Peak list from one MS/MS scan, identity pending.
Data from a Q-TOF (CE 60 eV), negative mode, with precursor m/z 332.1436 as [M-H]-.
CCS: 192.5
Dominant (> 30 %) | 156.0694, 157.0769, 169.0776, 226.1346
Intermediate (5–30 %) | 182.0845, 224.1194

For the [M-H]- case the neutral comes to 332.1436 + 1.0073 = 333.1509 Da.
Accurate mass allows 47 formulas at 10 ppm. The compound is C17H23N3O2S (-0.7 ppm, 8 rings plus double bonds).
Working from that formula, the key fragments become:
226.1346 C14H16N3-, loss of C3H6O2S
224.1194 C14H14N3-, loss of C3H8O2S
182.0845 C12H10N2-, loss of C5H12NO2S
169.0776 C11H9N2-, loss of C6H13NO2S
157.0769 C10H9N2-, loss of C7H13NO2S
156.0694 C10H8N2-, loss of C7H14NO2S
Putative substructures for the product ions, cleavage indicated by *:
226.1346 *N1CCCC(c2nc(-c3ccccc3)c[nH]2)C1
224.1194 *N1CCCC(c2nc(-c3ccccc3)c[nH]2)C1
157.0769 *C(*)c1nc(-c2ccccc2)c[nH]1
156.0694 *C(*)c1nc(-c2ccccc2)c[nH]1
Formula C17H23N3O2S - structure CCCS(=O)(=O)N1CCCC(c2nc(-c3ccccc3)c[nH]2)C1.
